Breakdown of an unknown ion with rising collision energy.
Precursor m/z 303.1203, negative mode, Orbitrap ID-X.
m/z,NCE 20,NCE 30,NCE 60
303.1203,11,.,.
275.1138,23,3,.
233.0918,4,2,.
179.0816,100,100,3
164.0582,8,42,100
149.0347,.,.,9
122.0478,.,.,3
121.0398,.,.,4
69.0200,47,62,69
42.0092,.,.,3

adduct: [M-H]-
formula: C13H16N6O3
smiles: C(Cn1cnnn1)C(=O)Nc1cc(NC(C)=O)ccc1OC
